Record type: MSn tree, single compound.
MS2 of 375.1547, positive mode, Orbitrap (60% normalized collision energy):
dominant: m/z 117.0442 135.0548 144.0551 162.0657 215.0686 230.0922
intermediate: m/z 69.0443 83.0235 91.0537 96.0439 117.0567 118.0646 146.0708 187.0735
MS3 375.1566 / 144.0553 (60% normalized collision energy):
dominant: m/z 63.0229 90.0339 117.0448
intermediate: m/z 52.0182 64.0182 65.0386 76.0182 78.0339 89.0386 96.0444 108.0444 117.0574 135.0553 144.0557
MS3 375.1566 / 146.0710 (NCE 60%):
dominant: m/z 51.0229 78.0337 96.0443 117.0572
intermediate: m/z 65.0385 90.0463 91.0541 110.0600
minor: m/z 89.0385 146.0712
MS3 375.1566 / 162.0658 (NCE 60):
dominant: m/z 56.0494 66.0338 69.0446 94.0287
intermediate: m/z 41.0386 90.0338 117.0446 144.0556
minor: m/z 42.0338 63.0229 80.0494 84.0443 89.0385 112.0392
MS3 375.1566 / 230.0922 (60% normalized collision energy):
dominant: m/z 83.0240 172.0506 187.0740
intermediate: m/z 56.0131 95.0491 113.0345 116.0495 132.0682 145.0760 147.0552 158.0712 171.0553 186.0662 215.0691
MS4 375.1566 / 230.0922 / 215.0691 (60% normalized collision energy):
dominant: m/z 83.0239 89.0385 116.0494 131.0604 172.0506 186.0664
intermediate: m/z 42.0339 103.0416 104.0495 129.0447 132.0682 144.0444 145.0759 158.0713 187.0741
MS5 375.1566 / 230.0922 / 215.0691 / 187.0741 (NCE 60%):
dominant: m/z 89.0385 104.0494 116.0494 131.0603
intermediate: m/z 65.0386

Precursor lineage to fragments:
C20H19N6O2+, minus C12H13N3O2 gives C8H6N3+
C20H19N6O2+, minus C12H11N3O2 gives C8H8N3+
C20H19N6O2+, minus C8H7N3 gives C12H12N3O2+, minus CH3 gives C11H9N3O2+, minus CO gives C10H9N3O+
{"adduct": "[M+H]+", "formula": "C20H18N6O2", "smiles": "COc1cccc(-c2cc(NC(=O)c3cccc(-n4cccn4)n3)n(C)n2)c1"}
